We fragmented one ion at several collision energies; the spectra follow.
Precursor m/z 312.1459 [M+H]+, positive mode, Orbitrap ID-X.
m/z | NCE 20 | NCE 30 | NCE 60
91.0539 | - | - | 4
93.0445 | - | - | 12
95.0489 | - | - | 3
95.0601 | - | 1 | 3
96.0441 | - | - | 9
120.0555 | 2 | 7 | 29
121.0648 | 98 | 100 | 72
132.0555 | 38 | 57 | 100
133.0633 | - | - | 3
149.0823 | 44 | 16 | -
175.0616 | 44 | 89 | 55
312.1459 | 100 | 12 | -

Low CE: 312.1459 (C16H18N5O2+) most intense. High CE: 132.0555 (C7H6N3+) most intense.
Q: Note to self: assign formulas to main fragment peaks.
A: 175.0616 C8H7N4O+, 149.0823 C7H9N4+, 132.0555 C7H6N3+, 121.0648 C8H9O+, 120.0555 C6H6N3+
Q: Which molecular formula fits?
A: C16H17N5O2
Q: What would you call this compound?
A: 1-(4-methoxybenzyl)-3-([1,2,4]triazolo[4,3-a]pyridin-3-ylmethyl)urea
Q: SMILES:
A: COc1ccc(CNC(=O)NCc2nnc3ccccn23)cc1
